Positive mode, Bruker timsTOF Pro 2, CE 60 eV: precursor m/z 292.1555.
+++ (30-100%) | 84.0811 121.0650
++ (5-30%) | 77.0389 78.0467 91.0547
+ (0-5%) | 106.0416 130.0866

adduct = [M+H]+
neutral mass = 291.1471
fragments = 121.0650 C8H9O+; 91.0547 C7H7+; 84.0811 C5H10N+
formula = C16H21NO4
groups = carboxylic acid; amide; methoxy; benzene ring; piperidine
smiles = COc1ccc(CCC(=O)N2CCCCC2C(=O)O)cc1
